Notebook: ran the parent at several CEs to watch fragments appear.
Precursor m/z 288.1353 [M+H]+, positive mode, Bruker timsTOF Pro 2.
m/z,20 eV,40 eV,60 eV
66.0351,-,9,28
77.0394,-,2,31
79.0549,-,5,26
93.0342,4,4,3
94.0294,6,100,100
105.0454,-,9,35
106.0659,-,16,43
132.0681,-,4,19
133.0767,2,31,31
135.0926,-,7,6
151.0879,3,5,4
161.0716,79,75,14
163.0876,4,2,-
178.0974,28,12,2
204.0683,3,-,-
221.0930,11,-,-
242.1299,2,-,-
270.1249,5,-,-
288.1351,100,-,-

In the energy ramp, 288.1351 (C15H18N3O3+) starts as the base peak and 94.0294 (C5H4NO+) ends as it.
- Dominant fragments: 178.0974 C9H12N3O+; 161.0716 C9H9N2O+; 133.0767 C8H9N2+; 132.0681 C8H8N2+; 105.0454 C6H5N2+; 94.0294 C5H4NO+; 79.0549 C6H7+; 77.0394 C6H5+
- Molecular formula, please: C15H17N3O3
- SMILES: Cc1nc(C2CC2)ncc1C(=O)NC1CC2(C(=O)O)CC12
